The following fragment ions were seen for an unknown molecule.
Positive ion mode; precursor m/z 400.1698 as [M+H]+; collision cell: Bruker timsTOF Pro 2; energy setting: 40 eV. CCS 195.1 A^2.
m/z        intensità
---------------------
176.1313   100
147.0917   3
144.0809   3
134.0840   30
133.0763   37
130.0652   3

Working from [M+H]+: M = 400.1698 - 1.0073 = 399.1625 Da.
Got 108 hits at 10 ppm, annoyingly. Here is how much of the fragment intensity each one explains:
C21H23ClFN5 -0.2 ppm, 100%
C14H25N9OS2 +0.4 ppm, 100%
C21H25N3O3S +2.2 ppm, 100%
C13H21N9O6 +2.6 ppm, 100%
Coverage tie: C21H25N3O3S and C13H21N9O6. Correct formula C21H25N3O3S, mass error +2.2 ppm, RDBE 11.
How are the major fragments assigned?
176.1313 C11H16N2+, loss of C10H10NO3S
147.0917 C9H11N2+, loss of C12H15NO3S
134.0840 C8H10N2+, loss of C13H16NO3S
133.0763 C8H9N2+, loss of C13H17NO3S
130.0652 C9H8N+, loss of C12H18N2O3S
Cleavage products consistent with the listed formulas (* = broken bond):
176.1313 *N1CC(C)CN(C)c2ccccc21
The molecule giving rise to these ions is c1ccc2c(c1)N(C)CC(C)CN2S(=O)(=O)c1ccc2c(c1)C(C)(C)C(=O)N2 (C21H25N3O3S).
